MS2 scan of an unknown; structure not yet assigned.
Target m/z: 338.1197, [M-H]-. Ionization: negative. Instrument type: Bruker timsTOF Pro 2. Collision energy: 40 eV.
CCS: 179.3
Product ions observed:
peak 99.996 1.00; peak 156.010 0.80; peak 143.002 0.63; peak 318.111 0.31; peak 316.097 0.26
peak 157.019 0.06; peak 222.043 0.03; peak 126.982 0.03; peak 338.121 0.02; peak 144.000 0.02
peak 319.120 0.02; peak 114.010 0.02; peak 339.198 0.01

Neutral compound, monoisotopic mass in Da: 339.1262
Elemental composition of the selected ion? C15H18ClFN5O-
Major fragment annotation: 318.111 C15H17ClN5O-; 143.002 C5H4ClN2O-; 99.996 C4H3ClN-
Which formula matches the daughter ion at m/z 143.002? C5H4ClN2O-
Losses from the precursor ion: FH (hydrogen fluoride) to 318.111
What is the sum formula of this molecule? C15H19ClFN5O
Double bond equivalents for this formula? 8
What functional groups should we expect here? amide; tertiary amine; pyrrolidine; pyrazole; aryl chloride
Inferred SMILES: Cn1nccc1CN1CC(F)CC1CNC(=O)c1cc(Cl)c[nH]1
